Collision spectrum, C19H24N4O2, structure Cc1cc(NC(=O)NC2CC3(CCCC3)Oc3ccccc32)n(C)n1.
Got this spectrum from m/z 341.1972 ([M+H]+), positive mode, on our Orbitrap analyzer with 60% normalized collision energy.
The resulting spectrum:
strong (>30%): 112.0867 [C5H10N3+] 138.0660 [C6H8N3O+]
medium (5-30%): 44.0494 [C2H6N+] 95.0601 [C5H7N2+] 97.0632 [C4H7N3+] 107.0488 [C7H7O+] 144.0805 [C10H10N+] 145.0645 [C10H9O+] 170.0598 [C11H8NO+] 172.0758 [C11H10NO+]
weak (<5%): 69.0696 [C5H9+] 91.0540 [C7H7+]
